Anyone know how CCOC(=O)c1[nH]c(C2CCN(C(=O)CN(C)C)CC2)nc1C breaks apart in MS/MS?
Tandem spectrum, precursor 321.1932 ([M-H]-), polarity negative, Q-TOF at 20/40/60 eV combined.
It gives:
<321.1933, 100> C16H25N4O3-
<236.1404, 58> C12H18N3O2-
<164.1192, 47> C9H14N3-
<107.0606, 8> C6H7N2-
<208.1083, 7> C10H14N3O2-
<162.1028, 6> C9H12N3-
<135.0928, 6> C8H11N2-
<179.0833, 4> C9H11N2O2-
